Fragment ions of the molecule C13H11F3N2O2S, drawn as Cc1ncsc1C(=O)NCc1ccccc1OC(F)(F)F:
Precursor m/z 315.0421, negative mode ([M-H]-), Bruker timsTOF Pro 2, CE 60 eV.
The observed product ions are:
70.9969	999
84.9908	180	CF3O-
98.0069	115	C4H4NS-
Ion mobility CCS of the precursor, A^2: 167.3
